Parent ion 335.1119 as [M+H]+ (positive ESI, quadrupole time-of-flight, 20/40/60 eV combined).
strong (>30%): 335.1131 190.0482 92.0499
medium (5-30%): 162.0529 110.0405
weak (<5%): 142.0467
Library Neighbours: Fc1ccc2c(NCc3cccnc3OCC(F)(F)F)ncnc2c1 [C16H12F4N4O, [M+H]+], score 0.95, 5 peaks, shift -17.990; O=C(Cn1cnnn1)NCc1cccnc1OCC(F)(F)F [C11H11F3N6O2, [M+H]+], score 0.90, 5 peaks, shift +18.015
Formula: C16H13F3N4O
Fragments: 190.0482 C8H7F3NO+, 162.0529 C7H7F3N+, 92.0499 C6H6N+
Smiles: FC(F)(F)COc1ncccc1CNc1ncnc2ccccc12
Name: N-{[2-(2,2,2-trifluoroethoxy)pyridin-3-yl]methyl}quinazolin-4-amine
